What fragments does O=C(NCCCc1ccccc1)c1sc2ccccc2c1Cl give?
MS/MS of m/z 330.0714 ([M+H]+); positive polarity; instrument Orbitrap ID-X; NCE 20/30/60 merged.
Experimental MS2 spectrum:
91.054, 387 <C7H7+>;
149.005, 22;
166.972, 133 <C8H4ClS+>;
194.967, 1000 <C9H4ClOS+>;
330.072, 334 <C18H17ClNOS+>
